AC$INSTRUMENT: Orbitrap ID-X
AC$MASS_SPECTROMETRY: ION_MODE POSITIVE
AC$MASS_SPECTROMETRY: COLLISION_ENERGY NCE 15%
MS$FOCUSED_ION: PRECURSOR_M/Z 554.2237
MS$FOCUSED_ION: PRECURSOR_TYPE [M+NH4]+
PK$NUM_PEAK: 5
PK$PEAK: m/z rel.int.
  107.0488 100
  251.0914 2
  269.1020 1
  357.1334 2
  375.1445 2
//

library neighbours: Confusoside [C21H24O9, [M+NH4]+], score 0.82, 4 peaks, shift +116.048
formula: C26H32O12
precursor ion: C26H36NO12+
fragments: 107.0488 C7H7O+
class: Carbohydrates and carbohydrate conjugates
groups: ester, phenol, alcohol, glycoside, benzene ring
smiles: CC(=O)OC(C)C(O)(Cc1ccc(O)cc1)C(=O)OCc1ccc(OC2OC(CO)C(O)C(O)C2O)cc1
